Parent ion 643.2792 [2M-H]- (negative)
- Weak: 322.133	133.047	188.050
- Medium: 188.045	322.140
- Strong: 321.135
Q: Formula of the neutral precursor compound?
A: C18H18N4O2
Q: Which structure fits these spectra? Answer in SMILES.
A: O=c1c(CC(=O)Nc2ccc3c(c2)CCC3)c(C)[nH]c2ccnn12
Q: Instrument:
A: Bruker timsTOF Pro 2
Q: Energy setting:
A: 40 eV
Q: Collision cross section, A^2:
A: 253.1
